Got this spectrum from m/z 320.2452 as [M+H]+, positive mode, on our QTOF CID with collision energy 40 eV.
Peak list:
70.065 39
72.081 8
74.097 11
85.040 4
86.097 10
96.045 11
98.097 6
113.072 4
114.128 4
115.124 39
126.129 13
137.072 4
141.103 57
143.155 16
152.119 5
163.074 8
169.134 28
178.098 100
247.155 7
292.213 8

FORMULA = C17H29N5O
NAME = N-(2-tert-butylpyrimidin-5-yl)-3-(diethylamino)pyrrolidine-1-carboxamide
SMILES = CCN(CC)C1CCN(C(=O)Nc2cnc(C(C)(C)C)nc2)C1
